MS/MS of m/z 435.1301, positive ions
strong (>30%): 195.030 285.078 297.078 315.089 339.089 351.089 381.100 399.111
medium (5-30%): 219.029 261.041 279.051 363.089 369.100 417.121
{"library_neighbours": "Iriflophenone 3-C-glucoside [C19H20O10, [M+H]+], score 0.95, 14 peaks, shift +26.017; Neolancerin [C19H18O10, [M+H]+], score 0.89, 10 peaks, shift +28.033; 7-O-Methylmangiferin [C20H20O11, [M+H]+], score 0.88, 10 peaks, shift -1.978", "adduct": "[M+H]+", "neutral_mass": "434.1213", "candidate_formulas": "C21H22O10 (+3.5 ppm), C17H19ClF4N6O (-3.9 ppm), C18H26O10S (-4.2 ppm), C13H23N8O5PS (-5.0 ppm); 134 CHNOPSFCl formulas within 5 ppm", "formula": "C21H22O10", "smiles": "O=C1CC(c2ccc(O)cc2)Oc2cc(O)c(C3OC(CO)C(O)C(O)C3O)c(O)c21", "name": "Naringenin-6-C-glucoside", "instrument": "Orbitrap ID-X", "collision_energy": "NCE 15%"}
